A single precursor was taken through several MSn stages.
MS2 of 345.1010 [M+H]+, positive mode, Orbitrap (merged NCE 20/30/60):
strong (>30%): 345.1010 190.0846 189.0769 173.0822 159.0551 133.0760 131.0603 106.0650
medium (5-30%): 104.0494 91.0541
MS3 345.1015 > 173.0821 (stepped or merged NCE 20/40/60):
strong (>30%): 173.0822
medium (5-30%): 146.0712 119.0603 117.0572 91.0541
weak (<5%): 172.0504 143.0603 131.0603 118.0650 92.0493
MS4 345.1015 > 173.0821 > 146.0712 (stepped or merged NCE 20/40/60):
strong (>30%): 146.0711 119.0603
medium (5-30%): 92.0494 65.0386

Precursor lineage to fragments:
C16H17N4O3S+ -(C7H8O3S)-> C9H9N4+ -(CHN)-> C8H8N3+
Question: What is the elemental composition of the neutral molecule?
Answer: C16H16N4O3S
Question: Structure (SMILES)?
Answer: Cc1ccc(S(=O)(=O)Nc2cccc(-n3cn[nH]c3=O)c2C)cc1
